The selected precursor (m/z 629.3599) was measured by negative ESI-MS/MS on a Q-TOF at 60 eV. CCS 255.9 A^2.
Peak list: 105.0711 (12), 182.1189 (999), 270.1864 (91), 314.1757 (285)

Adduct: [2M-H]-. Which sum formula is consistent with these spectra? C19H25NO3. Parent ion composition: C38H49N2O6-. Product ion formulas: 314.1757 C19H24NO3-; 270.1864 C18H24NO-; 182.1189 C10H16NO2-. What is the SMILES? Cc1cccc(CC(=O)N2CCC(C(=O)O)C3CCCCC32)c1.
